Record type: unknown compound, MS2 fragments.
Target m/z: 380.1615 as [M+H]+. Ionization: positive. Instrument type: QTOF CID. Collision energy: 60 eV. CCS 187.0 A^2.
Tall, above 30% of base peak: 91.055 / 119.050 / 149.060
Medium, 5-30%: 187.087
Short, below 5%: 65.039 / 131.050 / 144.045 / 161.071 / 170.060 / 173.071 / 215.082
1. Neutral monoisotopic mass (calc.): 379.1532
2. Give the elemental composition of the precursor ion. C21H22N3O4+
3. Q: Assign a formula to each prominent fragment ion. 187.087 C11H11N2O+, 149.060 C9H9O2+, 119.050 C8H7O+, 91.055 C7H7+, 65.039 C5H5+
4. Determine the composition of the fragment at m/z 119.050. C8H7O+
5. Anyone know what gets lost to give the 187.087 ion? C10H11NO3
6. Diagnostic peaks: 91.055 = benzyl/tropylium
7. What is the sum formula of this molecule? C21H21N3O4
8. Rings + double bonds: 13
9. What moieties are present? amide, benzene ring, pyrimidine
10. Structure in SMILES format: CC(NC(=O)CCCc1nc2ccccc2c(=O)[nH]1)c1ccc2c(c1)OCO2
